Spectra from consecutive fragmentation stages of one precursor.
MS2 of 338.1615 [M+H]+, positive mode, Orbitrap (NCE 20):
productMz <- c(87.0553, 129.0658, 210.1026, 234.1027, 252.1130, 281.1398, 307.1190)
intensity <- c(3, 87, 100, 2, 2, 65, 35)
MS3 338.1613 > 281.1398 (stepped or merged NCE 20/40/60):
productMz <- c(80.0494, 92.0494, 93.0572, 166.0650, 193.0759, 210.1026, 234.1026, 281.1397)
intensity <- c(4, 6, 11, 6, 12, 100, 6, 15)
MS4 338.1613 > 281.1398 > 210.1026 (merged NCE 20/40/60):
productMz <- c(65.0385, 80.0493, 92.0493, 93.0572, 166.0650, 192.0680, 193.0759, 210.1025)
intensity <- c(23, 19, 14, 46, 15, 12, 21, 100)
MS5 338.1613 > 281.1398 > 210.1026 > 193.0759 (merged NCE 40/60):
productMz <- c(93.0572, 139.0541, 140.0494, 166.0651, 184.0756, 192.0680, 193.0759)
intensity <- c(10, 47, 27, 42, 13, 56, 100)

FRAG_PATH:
C18H20N5O2+ -(C2H3NO)-> C16H17N4O+ -(C3H5NO)-> C13H12N3+ -(H3N)-> C13H9N2+
{"formula": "C18H19N5O2", "smiles": "CNC(=O)NCCC(=O)Nc1ccc(-n2ncc3ccccc32)cc1", "name": "N-[4-(1H-indazol-1-yl)phenyl]-3-[(methylcarbamoyl)amino]propanamide"}
